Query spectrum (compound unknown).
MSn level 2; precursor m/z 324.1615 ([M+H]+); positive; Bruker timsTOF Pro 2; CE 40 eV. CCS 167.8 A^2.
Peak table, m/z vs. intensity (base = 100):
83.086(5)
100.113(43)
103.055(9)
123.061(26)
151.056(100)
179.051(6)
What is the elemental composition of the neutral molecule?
C17H22FNO4
Write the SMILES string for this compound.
CCC(CC)(CNC(=O)C1COc2cc(F)ccc2C1)C(=O)O
